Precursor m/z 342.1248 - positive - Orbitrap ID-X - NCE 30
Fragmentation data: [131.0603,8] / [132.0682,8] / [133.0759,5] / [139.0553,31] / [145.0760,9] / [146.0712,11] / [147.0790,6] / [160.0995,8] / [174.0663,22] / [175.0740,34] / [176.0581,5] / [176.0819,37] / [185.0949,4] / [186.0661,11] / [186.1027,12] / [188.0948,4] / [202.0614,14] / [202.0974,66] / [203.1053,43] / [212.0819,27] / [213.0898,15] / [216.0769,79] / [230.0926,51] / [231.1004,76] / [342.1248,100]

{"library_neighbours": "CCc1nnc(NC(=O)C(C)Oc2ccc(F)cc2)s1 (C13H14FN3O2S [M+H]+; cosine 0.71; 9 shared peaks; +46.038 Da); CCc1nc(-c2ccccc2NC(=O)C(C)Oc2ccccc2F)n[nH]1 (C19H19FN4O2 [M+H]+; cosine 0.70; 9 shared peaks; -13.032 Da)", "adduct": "[M+H]+", "formula": "C18H16FN3O3", "rdbe": "12", "groups": "amide; benzene ring; pyridine; pyrimidine; aryl fluoride", "smiles": "Cc1nc2ccccn2c(=O)c1NC(=O)C(C)Oc1ccccc1F"}
